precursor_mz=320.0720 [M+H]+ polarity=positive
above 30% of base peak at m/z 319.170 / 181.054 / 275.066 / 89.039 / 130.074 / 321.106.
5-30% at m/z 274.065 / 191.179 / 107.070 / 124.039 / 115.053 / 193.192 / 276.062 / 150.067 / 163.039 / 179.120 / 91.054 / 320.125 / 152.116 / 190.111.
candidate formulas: C13H18ClNO4S (+0.7 ppm), C11H11F6NO3 (+1.3 ppm), C12H15FNO6P (+8.2 ppm), C15H6FN7O (+9.2 ppm); 73 CHNOPSFCl formulas within 10 ppm
formula: C13H18ClNO4S
fragments: 274.065 C12H17ClNO2S+, 115.053 C9H7+, 91.054 C7H7+
rdbe: 5
smiles: CC(C)c1ccc(Cl)c(S(=O)(=O)N(C)C(C)C(=O)O)c1
instrument: Bruker timsTOF Pro 2
collision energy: 20/40/60 eV combined
ccs: 178.6
